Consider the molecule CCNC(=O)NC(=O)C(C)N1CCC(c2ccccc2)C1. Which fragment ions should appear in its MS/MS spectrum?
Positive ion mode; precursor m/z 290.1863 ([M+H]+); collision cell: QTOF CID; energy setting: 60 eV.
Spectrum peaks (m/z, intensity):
- tall (30-100%): 131.0858 [C10H11+],91.0545 [C7H7+]
- medium (5-30%): 174.1277 [C12H16N+],129.0705 [C10H9+],128.0625 [C10H8+],116.0623 [C9H8+],115.0541 [C9H7+],103.0545 [C8H7+]
- short (0-5%): 105.0706 [C8H9+],99.0555 [C4H7N2O+]
